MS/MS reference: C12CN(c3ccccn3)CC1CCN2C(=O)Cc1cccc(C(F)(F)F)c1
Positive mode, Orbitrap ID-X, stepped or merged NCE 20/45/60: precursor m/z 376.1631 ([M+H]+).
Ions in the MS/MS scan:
79.0540 3 C6H7+
95.0601 5 C5H7N2+
96.0805 39 C6H10N+
107.0602 14 C6H7N2+
159.0416 19 C8H6F3+
173.1075 10 C11H13N2+
188.1183 3 C11H14N3+
190.1339 12 C11H16N3+
269.0408 3
356.1562 3 C20H20F2N3O+
376.1630 100 C20H21F3N3O+
